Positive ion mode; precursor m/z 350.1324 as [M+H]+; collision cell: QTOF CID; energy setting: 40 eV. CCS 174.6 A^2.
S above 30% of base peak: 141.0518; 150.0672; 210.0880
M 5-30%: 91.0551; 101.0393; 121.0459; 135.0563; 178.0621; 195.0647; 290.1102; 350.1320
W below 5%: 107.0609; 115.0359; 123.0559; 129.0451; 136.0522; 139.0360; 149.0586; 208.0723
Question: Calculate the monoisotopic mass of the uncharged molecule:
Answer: 349.1238
Question: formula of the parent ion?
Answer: C17H18F2N3O3+
Question: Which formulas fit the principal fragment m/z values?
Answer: 290.1102 C15H14F2N3O+; 210.0880 C9H12N3O3+; 141.0518 C8H7F2+; 115.0359 C6H5F2+; 107.0609 C6H7N2+
Question: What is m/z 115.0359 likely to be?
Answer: C6H5F2+
Question: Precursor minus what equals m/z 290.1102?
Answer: C2H4O2
Question: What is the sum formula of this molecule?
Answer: C17H17F2N3O3
Question: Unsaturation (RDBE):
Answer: 10
Question: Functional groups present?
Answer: methoxy, carbamate, benzene ring, aryl fluoride
Question: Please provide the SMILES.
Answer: COC(=O)N1CCc2nn(CCc3cccc(F)c3F)c(=O)cc2C1
Question: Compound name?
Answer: methyl 2-[2-(2,3-difluorophenyl)ethyl]-3-oxo-2H,3H,5H,6H,7H,8H-pyrido[4,3-c]pyridazine-6-carboxylate
